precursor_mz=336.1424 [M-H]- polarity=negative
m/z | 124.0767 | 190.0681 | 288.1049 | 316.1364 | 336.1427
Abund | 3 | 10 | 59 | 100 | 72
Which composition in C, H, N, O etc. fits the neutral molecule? C18H21F2NO3. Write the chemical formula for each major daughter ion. 316.1364 C18H19FNO3-; 288.1049 C16H15FNO3-; 124.0767 C7H10NO-. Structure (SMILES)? Fc1cccc(F)c1C1(C(=O)NC2CCC(C(=O)O)CC2)CCC1. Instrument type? Bruker timsTOF Pro 2. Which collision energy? 20 eV. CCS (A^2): 177.0.
